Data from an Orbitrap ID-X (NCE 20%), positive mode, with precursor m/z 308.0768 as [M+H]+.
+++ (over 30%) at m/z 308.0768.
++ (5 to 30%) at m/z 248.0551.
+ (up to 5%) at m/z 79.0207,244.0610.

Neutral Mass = 307.0692
Candidate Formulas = C10H10ClN9O (-0.5 ppm), C14H13NO7 (+1.0 ppm), C7H19ClN3O6P (-1.6 ppm), C12H15F2NO4S (+1.8 ppm), C8H20ClFN3O2PS (+2.9 ppm); 27 CHNOPSFCl formulas within 5 ppm
Formula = C14H13NO7
Rdbe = 9
Np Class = Alkaloids / Tyrosine alkaloids / Amarylidaceae alkaloids
Smiles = O=C1NC2C(=CC(O)C(O)C2O)c2cc3c(c(O)c21)OCO3
Name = Narciclasine
Reported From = Hymenocallis littoralis, Lycoris sanguinea, Lycoris radiata and 3 more
